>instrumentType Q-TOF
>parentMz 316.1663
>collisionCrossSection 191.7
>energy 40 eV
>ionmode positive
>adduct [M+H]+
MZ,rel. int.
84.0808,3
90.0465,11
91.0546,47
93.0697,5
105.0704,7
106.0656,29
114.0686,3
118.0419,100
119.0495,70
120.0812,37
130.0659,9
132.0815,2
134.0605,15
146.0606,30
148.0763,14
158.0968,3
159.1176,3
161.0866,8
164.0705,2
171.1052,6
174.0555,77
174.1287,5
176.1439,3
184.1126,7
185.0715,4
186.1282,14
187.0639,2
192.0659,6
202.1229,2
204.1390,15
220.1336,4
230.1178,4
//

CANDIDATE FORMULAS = C10H21N9OS (+0.1 ppm), C14H22FN3O4 (-1.3 ppm), C17H21N3O3 (+2.3 ppm), C9H25N5O5S (+4.4 ppm), C8H26N7O2PS (-5.1 ppm); 34 CHNOPSFCl formulas within 10 ppm
FORMULA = C17H21N3O3
GROUPS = carboxylic acid; amide; benzene ring; imidazole
SMILES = CC(C)CC(NC(=O)c1ccc(Cn2ccnc2)cc1)C(=O)O
